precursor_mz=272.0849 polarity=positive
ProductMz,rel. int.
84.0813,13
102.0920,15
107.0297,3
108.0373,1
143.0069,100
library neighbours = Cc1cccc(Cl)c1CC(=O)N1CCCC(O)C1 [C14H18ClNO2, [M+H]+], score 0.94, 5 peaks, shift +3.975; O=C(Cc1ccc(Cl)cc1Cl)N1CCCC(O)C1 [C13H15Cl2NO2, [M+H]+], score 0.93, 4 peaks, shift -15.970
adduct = [M+H]+
candidate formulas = C13H15ClFNO2 (+0.3 ppm), C14H13N3OS (-1.1 ppm), C8H16Cl2FN5 (+3.5 ppm), C16H14ClNO (+4.5 ppm), C11H11F6N (-7.2 ppm); 25 CHNOPSFCl formulas within 10 ppm
formula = C13H15ClFNO2
rdbe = 6
groups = amide, alcohol, benzene ring, pyrrolidine, aryl fluoride, aryl chloride
smiles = O=C(Cc1c(F)cccc1Cl)N1CCCC1CO
instrument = Bruker timsTOF Pro 2
collision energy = 40 eV
ccs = 155.1
